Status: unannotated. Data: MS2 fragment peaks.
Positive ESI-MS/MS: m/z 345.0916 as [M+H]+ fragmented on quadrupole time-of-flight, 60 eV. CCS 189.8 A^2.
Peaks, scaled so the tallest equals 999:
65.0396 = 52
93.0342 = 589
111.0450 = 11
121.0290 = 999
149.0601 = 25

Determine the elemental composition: C17H16N2O4S. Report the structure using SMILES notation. CCOc1ccc(-c2nc(-c3ccc(S(C)(=O)=O)cc3)no2)cc1.
